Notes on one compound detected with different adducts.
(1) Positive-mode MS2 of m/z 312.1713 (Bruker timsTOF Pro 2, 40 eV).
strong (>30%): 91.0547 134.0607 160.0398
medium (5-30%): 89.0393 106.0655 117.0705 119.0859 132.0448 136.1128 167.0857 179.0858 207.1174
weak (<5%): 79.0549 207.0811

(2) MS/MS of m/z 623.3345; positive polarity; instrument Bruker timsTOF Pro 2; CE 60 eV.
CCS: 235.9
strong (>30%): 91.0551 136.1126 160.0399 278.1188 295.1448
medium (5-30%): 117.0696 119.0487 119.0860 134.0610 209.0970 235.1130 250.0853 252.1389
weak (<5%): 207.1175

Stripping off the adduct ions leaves 311.1640 from 312.1713 as [M+H]+; 311.1636 from 623.3345 as [2M+H]+.
Q: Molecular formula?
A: C18H21N3O2
Q: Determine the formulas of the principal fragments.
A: from the [M+H]+ precursor, 160.0398 C9H6NO2+, 136.1128 C9H14N+, 134.0607 C8H8NO+, 106.0655 C7H8N+, 91.0547 C7H7+
Q: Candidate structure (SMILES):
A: NC(=O)c1cccc(CNC(=O)NCCCc2ccccc2)c1
Q: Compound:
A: 3-({[(3-phenylpropyl)carbamoyl]amino}methyl)benzamide
